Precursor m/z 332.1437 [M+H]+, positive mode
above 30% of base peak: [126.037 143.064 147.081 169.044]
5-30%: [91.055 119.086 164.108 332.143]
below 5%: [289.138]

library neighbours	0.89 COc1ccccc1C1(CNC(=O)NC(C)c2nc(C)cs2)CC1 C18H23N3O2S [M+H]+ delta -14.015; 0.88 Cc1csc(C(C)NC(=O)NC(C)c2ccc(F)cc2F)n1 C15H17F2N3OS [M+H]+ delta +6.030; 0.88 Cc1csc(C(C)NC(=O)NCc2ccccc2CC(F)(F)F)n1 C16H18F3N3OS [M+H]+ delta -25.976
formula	C17H21N3O2S
smiles	c1(CNC(=O)NCc2nc(C)c(C)s2)ccccc1OCC=C
instrument	Bruker timsTOF Pro 2
collision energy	20 eV
ccs	177.9
